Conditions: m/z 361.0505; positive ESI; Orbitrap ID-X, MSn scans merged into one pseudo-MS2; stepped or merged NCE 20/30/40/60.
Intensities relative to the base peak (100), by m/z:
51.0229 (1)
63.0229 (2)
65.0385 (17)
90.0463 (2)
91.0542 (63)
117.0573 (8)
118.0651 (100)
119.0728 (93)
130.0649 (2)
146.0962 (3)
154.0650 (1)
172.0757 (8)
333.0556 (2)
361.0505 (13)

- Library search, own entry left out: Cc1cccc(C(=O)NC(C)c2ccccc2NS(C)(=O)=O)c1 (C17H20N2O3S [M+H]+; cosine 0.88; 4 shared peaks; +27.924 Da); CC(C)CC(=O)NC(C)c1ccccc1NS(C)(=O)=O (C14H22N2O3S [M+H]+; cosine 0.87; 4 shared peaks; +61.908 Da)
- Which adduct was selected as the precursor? [M+H]+
- Candidate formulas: C18H14Cl2N2O2 (0.0 ppm), C14H17O7PS (-0.1 ppm), C13H17Cl2F3N2S (-2.6 ppm); 77 CHNOPSFCl formulas within 5 ppm
- Candidate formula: C18H14Cl2N2O2
- Identify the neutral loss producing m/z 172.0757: C7H5Cl2NO
- Structure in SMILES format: O=C1CC(N2CCc3ccccc32)C(=O)N1c1cc(Cl)cc(Cl)c1
